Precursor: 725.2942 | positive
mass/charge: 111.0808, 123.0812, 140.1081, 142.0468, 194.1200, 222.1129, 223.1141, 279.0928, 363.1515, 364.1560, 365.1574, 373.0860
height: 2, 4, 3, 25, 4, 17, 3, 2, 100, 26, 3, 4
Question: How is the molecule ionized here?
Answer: [2M+H]+
Question: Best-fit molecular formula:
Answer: C19H20F2N2O3
Question: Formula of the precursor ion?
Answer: C38H41F4N4O6+
Question: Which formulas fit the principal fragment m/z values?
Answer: 363.1515 C19H21F2N2O3+; 222.1129 C12H16NO3+; 142.0468 C7H6F2N+
Question: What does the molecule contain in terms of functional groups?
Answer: amide; lactam; benzene ring; aryl fluoride; alkyne
Question: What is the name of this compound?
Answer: 1-(3,4-difluorophenyl)-N-[1-(oxan-4-yl)prop-2-yn-1-yl]-5-oxopyrrolidine-3-carboxamide
Question: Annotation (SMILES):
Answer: C#CC(NC(=O)C1CC(=O)N(c2ccc(F)c(F)c2)C1)C1CCOCC1
Question: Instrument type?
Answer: Bruker timsTOF Pro 2
Question: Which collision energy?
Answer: 20/40/60 eV combined
Question: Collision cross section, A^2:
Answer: 262.9
